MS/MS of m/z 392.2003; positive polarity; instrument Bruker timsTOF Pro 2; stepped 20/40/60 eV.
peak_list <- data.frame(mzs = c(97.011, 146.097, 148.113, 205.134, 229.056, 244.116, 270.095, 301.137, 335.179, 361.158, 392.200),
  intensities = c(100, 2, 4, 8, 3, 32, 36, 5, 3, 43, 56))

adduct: [M+H]+
neutral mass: 391.1930
precursor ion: C20H30N3O3S+
fragments: 361.158 C19H25N2O3S+, 205.134 C12H17N2O+, 97.011 C5H5S+
neutral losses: CH5N (methylamine) to 361.158
formula: C20H29N3O3S
smiles: CNC(=O)c1ccc(C2CCCCN2CC(O)COCc2cccs2)n1C
